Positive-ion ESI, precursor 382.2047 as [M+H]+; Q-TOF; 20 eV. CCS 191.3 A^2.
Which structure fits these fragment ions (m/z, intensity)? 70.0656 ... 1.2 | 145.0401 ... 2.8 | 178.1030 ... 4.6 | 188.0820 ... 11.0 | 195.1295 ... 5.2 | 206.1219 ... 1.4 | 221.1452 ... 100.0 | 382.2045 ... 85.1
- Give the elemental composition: C21H24FN5O
- Please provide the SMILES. CC(NC(=O)c1n[nH]c2ccccc12)c1cc(F)ccc1N1CCN(C)CC1
